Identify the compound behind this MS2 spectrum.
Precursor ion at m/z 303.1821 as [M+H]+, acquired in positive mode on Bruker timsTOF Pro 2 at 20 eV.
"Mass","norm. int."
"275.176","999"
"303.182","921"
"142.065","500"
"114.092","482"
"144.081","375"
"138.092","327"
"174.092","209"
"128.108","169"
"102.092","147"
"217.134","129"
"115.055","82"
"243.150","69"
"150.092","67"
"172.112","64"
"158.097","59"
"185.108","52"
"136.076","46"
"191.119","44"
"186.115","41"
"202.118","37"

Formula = C16H22N4O2
Smiles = COCc1cccc(-n2cc(CN3CCOCC3C)nn2)c1
